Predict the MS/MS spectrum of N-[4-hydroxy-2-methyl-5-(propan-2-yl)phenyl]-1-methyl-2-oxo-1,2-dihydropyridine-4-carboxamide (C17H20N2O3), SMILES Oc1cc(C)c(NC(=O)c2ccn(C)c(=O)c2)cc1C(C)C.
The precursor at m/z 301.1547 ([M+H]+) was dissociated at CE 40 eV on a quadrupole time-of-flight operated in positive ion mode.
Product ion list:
mz,height (%)
80.050,19.9
84.045,11.8
107.050,9.4
108.044,19.2
109.052,100.0
126.056,20.8
136.040,39.8
150.092,20.9
172.076,9.8
190.087,19.6
200.071,7.6
202.051,13.1
231.113,12.6
241.097,16.7
253.097,8.5
259.108,73.6
CCS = 173.8
